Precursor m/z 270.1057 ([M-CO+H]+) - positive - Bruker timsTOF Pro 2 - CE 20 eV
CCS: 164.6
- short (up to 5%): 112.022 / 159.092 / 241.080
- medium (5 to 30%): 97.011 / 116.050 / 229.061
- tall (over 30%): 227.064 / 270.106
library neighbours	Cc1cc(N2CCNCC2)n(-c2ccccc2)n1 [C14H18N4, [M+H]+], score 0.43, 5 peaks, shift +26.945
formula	C16H15N3OS
fragments	227.064 C13H11N2S+, 159.092 C10H11N2+, 116.050 C8H6N+, 112.022 C5H6NS+, 97.011 C5H5S+
smiles	c1ccc(C2C(=O)NCCN2Cc2cccc(C#N)c2)s1
